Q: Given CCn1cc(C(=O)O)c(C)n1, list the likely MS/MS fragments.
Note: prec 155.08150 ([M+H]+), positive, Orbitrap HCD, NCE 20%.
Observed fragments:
83.06009 -- 24 C4H7N2+
109.03947 -- 2 C5H5N2O+
111.09145 -- 32 C6H11N2+
127.05005 -- 18 C5H7N2O2+
155.08139 -- 100 C7H11N2O2+
